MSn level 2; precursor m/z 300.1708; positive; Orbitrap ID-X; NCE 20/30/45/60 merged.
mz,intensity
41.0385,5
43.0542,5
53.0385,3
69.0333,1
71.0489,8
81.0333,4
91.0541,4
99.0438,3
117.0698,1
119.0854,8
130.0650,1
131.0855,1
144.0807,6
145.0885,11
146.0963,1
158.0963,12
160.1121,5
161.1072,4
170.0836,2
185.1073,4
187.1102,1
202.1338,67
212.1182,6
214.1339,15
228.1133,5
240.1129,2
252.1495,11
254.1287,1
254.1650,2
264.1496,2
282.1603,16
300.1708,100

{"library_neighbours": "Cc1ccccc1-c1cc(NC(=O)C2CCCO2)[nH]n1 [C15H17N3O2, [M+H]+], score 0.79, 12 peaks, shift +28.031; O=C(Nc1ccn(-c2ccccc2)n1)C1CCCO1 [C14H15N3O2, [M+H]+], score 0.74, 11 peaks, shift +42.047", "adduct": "[M+H]+", "neutral_mass": "299.1634", "formula": "C17H21N3O2", "precursor_ion": "C17H22N3O2+", "smiles": "Cc1cc(C)c(-c2cc(NC(=O)C3CCOC3)n[nH]2)cc1C", "name": "N-[3-(2,4,5-trimethylphenyl)-1H-pyrazol-5-yl]oxolane-3-carboxamide"}
